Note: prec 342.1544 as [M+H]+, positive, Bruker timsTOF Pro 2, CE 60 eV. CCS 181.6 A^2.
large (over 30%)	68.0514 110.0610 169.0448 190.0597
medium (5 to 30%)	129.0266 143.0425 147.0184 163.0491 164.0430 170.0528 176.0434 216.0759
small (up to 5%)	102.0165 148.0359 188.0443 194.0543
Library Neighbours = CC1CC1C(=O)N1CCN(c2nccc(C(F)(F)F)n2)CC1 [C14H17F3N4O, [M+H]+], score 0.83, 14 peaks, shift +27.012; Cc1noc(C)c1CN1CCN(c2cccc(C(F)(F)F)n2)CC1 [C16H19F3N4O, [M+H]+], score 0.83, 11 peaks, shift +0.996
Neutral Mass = 341.1463
Formula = C15H18F3N5O
Groups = tertiary amine; piperazine; pyrimidine; trifluoromethyl
Smiles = Cc1noc(C)c1CN1CCN(c2nccc(C(F)(F)F)n2)CC1
Name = 2-{4-[(3,5-dimethyl-1,2-oxazol-4-yl)methyl]piperazin-1-yl}-4-(trifluoromethyl)pyrimidine
